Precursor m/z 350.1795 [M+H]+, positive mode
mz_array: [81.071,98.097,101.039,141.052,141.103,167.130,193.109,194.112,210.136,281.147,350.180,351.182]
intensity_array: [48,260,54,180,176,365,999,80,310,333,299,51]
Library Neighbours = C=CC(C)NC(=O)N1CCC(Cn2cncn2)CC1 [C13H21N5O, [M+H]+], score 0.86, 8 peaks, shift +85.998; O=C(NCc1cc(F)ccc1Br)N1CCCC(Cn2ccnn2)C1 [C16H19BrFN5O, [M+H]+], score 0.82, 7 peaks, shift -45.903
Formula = C17H21F2N5O
Rdbe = 9
Smiles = CC(NC(=O)N1CCCC(Cn2ccnn2)C1)c1cccc(F)c1F
Name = N-[1-(2,3-difluorophenyl)ethyl]-3-[(1H-1,2,3-triazol-1-yl)methyl]piperidine-1-carboxamide
Instrument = Bruker timsTOF Pro 2
Collision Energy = 20/40/60 eV combined
Ccs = 179.6
